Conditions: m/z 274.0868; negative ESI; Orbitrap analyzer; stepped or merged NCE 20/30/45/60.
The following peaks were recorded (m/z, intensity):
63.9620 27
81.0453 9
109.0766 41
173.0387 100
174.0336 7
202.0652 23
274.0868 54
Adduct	[M-H]-
Neutral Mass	275.0940
Precursor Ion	C10H16N3O4S-
Fragments	202.0652 C7H12N3O2S-, 173.0387 C6H9N2O2S-, 109.0766 C6H9N2-, 81.0453 C4H5N2-, 63.9620 O2S-
Formula	C10H17N3O4S
Rdbe	4
Groups	carboxylic acid; sulfonamide; imidazole
Smiles	c1c(S(=O)(=O)N(C)C(C)C(=O)O)nc(C)n1CC
